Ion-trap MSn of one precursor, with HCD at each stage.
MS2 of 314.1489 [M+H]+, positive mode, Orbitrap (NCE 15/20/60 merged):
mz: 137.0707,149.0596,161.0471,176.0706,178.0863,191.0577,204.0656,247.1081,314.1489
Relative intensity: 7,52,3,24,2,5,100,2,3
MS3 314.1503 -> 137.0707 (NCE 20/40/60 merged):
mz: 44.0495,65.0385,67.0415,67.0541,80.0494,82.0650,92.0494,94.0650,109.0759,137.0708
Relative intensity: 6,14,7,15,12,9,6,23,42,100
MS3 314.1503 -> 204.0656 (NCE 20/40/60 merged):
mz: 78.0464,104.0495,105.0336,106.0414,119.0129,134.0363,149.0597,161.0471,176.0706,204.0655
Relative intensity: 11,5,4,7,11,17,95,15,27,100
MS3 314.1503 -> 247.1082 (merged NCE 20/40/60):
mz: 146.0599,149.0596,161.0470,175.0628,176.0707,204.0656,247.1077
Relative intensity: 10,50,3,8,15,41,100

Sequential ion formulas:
C17H20N3O3+ -(C10H11NO2)-> C7H9N2O+
C17H20N3O3+ -(C6H10N2)-> C11H10NO3+
C17H20N3O3+ -(C4H5N)-> C13H15N2O3+
1. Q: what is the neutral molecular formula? C17H19N3O3
2. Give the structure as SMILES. COc1cc2cc(C(=O)NCCn3cccc3)[nH]c2cc1OC
